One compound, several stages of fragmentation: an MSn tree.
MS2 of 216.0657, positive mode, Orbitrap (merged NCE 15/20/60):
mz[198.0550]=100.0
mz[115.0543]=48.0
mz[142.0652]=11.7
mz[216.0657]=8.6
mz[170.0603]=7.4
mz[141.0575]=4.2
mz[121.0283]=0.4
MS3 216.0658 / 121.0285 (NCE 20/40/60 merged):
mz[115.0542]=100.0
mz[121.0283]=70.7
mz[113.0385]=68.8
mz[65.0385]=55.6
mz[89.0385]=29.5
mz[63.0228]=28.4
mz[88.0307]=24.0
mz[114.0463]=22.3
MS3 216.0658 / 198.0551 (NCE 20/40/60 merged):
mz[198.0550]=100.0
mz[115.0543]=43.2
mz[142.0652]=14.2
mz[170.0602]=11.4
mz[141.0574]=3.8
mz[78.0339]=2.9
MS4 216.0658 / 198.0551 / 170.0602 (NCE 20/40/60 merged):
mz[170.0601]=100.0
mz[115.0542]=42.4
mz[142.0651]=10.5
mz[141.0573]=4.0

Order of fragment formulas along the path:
C12H10NO3+, minus H2O gives C12H8NO2+, minus CO gives C11H8NO+
Q: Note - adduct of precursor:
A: [M+H]+
Q: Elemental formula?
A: C12H9NO3
Q: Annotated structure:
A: O=C(O)c1ncccc1Oc1ccccc1
Q: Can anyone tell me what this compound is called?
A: 3-phenoxypyridine-2-carboxylic acid
